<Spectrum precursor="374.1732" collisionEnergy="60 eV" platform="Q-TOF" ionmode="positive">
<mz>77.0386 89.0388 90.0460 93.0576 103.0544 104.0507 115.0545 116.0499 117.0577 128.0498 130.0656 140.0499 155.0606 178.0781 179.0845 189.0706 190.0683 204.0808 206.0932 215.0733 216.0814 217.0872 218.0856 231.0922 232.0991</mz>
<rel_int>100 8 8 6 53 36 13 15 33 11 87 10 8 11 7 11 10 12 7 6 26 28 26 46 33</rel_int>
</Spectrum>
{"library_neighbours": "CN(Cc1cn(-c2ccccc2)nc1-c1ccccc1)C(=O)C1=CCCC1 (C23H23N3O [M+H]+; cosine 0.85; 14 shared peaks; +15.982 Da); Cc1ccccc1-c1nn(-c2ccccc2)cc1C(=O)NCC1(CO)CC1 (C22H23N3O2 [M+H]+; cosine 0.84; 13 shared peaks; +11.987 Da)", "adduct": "[M+H]+", "formula": "C20H19N7O", "precursor_ion": "C20H20N7O+", "smiles": "CN(Cc1cn(-c2ccccc2)nc1-c1ccccc1)C(=O)Cn1cnnn1"}
